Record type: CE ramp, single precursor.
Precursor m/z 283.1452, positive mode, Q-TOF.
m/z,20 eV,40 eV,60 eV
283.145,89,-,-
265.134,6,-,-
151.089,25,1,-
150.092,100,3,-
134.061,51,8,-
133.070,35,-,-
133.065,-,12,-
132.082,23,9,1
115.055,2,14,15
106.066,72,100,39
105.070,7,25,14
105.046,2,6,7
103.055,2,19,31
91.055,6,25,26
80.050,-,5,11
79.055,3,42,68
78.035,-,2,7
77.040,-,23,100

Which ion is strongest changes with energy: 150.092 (C9H12NO+) at the low end, 77.040 (C6H5+) at the high end.
Q: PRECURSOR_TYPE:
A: [M+H]+
Q: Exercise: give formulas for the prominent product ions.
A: 151.089 C8H11N2O+, 150.092 C9H12NO+, 134.061 C8H8NO+, 133.065 C9H9O+, 132.082 C9H10N+, 115.055 C9H7+, 106.066 C7H8N+, 105.070 C8H9+
Q: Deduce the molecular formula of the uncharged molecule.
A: C17H18N2O2
Q: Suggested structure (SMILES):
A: O=C(NC1(c2ccccc2)COC1)c1[nH]ccc1C1CC1
Q: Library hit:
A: 3-cyclopropyl-N-(3-phenyloxetan-3-yl)-1H-pyrrole-2-carboxamide
